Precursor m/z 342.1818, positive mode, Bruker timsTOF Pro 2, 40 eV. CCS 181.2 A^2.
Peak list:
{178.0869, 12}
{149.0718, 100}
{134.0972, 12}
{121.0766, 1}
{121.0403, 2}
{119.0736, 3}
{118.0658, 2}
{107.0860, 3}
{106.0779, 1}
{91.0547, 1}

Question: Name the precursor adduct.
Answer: [M+H]+
Question: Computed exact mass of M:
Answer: 341.1739
Question: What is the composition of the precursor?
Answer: C19H24N3O3+
Question: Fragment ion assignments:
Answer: 178.0869 C10H12NO2+; 149.0718 C8H9N2O+; 134.0972 C9H12N+; 119.0736 C8H9N+
Question: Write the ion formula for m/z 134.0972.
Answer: C9H12N+
Question: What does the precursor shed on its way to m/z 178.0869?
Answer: C9H12N2O
Question: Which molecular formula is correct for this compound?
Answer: C19H23N3O3
Question: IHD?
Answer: 10
Question: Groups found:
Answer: ester; amide; methoxy; benzene ring; pyrazole
Question: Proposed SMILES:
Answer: COC(=O)CCN(C(=O)c1cnn2c1CCCC2)c1ccccc1C
